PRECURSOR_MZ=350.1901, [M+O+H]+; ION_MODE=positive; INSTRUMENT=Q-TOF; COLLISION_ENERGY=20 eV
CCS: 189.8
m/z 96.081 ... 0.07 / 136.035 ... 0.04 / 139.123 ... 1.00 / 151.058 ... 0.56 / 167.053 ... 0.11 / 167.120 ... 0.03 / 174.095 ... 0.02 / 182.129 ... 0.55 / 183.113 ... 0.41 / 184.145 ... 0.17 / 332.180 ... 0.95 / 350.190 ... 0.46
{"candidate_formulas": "C18H27N3OS (+1.3 ppm), C19H28NO2P (+6.4 ppm), C8H22F3N9O2 (+9.2 ppm); 27 CHNOPSFCl formulas within 10 ppm", "formula": "C18H27N3OS", "fragments": "332.180 C18H26N3OS+; 184.145 C9H18N3O+; 182.129 C9H16N3O+; 151.058 C9H11S+; 139.123 C8H15N2+", "groups": "tertiary amine; urea; thioether; benzene ring; piperidine; pyrrolidine", "smiles": "CSc1ccc(C(C)NC(=O)N2CCC3CCN(C)CC32)cc1"}
